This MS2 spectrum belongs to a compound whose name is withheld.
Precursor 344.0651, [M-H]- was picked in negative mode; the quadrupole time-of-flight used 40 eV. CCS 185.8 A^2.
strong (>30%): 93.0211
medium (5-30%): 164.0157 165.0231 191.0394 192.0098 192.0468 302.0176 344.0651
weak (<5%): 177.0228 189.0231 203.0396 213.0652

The [M-H]- assignment implies a neutral mass of 344.0651 + 1.0073 = 345.0724 Da.
Candidates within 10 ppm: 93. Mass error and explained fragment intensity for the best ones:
C17H10F3N3O2 -0.4 ppm, 100%
C11H12FN5O7 +0.9 ppm, 100%
C15H15N5OS2 +1.7 ppm, 100%
C12H11ClF3N7 +2.1 ppm, 100%
Both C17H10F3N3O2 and C15H15N5OS2 rationalize the MS/MS pattern to the same extent, and the correct formula is C15H15N5OS2 (+1.7 ppm, RDBE 11).
The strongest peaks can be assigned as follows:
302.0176 C12H8N5OS2-, loss of C3H6
192.0098 C7H4N4OS-, loss of C8H10NS
177.0228 C7H5N4S-, loss of C8H9NOS
165.0231 C6H5N4S-, loss of C9H9NOS
Possible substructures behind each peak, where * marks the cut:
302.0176 *N(Cc1cccs1)C(=O)c1sc(-c2nnc[nH]2)nc1C
192.0098 *C(=O)c1sc(-c2nnc[nH]2)nc1C
165.0231 *c1sc(-c2nnc[nH]2)nc1C
Our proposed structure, C=CCN(Cc1cccs1)C(=O)c1sc(-c2nnc[nH]2)nc1C, matches the formula C15H15N5OS2.
